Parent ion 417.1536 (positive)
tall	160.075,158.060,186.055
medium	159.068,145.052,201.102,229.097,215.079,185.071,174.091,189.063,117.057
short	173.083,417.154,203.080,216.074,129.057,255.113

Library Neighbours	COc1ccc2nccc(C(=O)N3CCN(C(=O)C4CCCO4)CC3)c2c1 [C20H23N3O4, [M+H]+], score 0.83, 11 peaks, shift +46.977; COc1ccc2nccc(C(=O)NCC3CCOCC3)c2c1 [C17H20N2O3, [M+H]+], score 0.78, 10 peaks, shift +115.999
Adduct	[M+H]+
Neutral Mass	416.1460
Candidate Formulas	C21H19F3N4O2 (+0.8 ppm), C23H25FO4S (+1.4 ppm), C13H26FN4O8P (-2.2 ppm), C15H21F5N4O4 (-4.7 ppm), C16H28ClF2N2O4P (+4.8 ppm); 92 CHNOPSFCl formulas within 5 ppm
Formula	C21H19F3N4O2
Fragments	186.055 C11H8NO2+; 160.075 C10H10NO+; 158.060 C10H8NO+
Smiles	COc1ccc2nccc(C(=O)N3CCN(c4ccc(C(F)(F)F)cn4)CC3)c2c1
Instrument	Orbitrap ID-X
Collision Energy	NCE 60
